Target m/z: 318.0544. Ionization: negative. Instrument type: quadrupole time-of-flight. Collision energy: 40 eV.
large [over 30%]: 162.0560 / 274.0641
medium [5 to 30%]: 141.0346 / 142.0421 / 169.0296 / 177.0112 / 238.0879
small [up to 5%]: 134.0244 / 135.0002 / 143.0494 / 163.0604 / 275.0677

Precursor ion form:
[M-H]-
What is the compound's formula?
C16H14ClNO4
Connectivity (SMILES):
O=C(O)C1CCCN1C(=O)c1ccc(-c2ccccc2Cl)o1
